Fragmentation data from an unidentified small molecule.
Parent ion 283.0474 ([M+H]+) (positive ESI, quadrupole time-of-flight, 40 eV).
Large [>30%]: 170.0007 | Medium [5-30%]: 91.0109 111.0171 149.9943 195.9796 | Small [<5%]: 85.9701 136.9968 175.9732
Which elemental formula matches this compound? C8H9F3N4O2S. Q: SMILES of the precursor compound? O=C(Nc1nnc(C(F)(F)F)s1)NC1CC(O)C1.
